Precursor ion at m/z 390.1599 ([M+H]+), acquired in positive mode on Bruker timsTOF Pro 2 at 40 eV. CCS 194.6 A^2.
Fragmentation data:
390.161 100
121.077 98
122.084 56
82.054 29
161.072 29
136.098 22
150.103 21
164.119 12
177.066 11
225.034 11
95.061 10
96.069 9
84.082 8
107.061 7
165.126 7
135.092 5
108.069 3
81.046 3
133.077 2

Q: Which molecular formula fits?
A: C18H23N5O3S
Q: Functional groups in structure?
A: sulfonamide, benzene ring, imidazole
Q: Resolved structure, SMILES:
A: C1(CN(C)S(=O)(=O)c2ccc3c(c2)n(C)c(=O)n3C)CCc2nccn2C1
